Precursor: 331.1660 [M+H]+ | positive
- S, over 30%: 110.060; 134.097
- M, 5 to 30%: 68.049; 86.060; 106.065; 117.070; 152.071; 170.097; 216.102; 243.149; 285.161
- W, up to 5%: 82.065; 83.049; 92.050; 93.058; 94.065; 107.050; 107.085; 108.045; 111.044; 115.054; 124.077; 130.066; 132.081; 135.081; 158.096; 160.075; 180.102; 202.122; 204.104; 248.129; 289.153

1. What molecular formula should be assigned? C18H22N2O4
2. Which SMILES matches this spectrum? Cc1noc(C)c1CCC(=O)Nc1ccc(C(C)(C)C(=O)O)cc1
3. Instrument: Bruker timsTOF Pro 2
4. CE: 40 eV
5. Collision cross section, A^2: 168.6
